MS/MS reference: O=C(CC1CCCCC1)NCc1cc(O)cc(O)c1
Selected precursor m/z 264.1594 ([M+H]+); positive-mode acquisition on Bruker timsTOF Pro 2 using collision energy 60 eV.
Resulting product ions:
123.0445, 999
68.9980, 643
77.0387, 323
95.0504, 237
67.0554, 196
94.0411, 61
105.0349, 59
81.0715, 37
65.0410, 27
81.0349, 24
